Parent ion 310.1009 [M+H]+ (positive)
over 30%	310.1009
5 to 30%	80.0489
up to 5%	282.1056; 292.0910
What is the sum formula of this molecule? C17H15N3OS. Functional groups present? amide; benzene ring; pyridine; thiazole. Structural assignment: Cc1ccc(-c2csc(NC(=O)c3ccncc3)n2)cc1C. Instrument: Orbitrap ID-X. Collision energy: NCE 20.
